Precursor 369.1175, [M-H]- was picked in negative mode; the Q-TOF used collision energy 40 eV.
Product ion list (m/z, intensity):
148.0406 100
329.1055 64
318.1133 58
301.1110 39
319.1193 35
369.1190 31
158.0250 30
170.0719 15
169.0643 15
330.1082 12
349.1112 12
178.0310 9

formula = C19H16F2N4O2
precursor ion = C19H15F2N4O2-
fragments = 329.1055 C19H13N4O2-; 319.1193 C18H15N4O2-; 318.1133 C18H14N4O2-; 158.0250 C9H4NO2-; 148.0406 C8H6NO2-
smiles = Cc1cc(NC(=O)c2cccc(Nc3ncccn3)c2)ccc1OC(F)F
